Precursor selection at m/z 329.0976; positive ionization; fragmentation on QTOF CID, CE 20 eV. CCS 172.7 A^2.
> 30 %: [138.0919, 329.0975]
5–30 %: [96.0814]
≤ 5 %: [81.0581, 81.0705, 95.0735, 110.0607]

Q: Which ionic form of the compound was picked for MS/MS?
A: [M+H]+
Q: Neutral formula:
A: C14H17FN2O4S
Q: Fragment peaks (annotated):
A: 96.0814 C6H10N+
Q: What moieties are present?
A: phenol, sulfonamide, benzene ring, aryl fluoride
Q: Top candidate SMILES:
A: Cc1noc(C)c1CC(C)NS(=O)(=O)c1cc(O)cc(F)c1
Q: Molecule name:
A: N-[1-(3,5-dimethyl-1,2-oxazol-4-yl)propan-2-yl]-3-fluoro-5-hydroxybenzene-1-sulfonamide
